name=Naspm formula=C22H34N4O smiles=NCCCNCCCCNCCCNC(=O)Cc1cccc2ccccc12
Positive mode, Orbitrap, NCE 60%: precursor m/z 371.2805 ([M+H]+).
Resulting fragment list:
```text
mz 58.0650; height 0.20
mz 72.0805; height 0.09
mz 84.0806; height 0.63
mz 112.1119; height 1.00
mz 129.1385; height 0.10
mz 141.0698; height 0.81
mz 153.0692; height 0.04
mz 170.0964; height 0.06
mz 226.1232; height 0.27
```
